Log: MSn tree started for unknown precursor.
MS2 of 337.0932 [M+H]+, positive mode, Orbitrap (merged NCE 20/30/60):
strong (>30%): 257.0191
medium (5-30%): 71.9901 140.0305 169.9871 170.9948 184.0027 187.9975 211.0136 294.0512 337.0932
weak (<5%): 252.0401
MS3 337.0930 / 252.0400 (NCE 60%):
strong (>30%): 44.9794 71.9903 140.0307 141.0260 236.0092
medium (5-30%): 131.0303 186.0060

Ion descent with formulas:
C15H15F2N4OS+, minus C4H7NO gives C11H8F2N3S+
{"formula": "C15H14F2N4OS", "smiles": "CC(C#N)CN(C)C(=O)c1csc(Nc2cc(F)cc(F)c2)n1"}
